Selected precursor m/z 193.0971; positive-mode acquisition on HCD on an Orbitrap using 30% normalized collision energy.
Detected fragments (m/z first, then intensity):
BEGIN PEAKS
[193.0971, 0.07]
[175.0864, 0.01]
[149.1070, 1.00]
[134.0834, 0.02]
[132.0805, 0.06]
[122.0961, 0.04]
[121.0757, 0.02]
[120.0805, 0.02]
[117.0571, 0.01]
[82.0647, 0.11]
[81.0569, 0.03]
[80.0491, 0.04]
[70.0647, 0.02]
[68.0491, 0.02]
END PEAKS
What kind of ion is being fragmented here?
[M+H]+
Calculated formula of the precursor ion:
C10H13N2O2+
Dominant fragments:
149.1070 C9H13N2+; 132.0805 C9H10N+; 80.0491 C5H6N+
In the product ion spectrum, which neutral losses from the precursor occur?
CO2 (carbon dioxide) to 149.1070
What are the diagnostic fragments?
70.0647 = pyrrolinium (proline/pyrrolidine immonium)
Formula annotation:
C10H12N2O2
Predicted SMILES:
O=C(O)c1ccncc1N1CCCC1
